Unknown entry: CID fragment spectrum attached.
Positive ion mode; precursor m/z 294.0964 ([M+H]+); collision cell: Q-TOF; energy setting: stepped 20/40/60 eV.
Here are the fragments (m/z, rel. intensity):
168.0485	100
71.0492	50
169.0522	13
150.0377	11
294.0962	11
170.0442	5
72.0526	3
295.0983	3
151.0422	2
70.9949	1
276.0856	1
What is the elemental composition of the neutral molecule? C15H16FNO2S. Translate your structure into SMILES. Cc1ccc(OCc2csc(C3CCCO3)n2)cc1F.
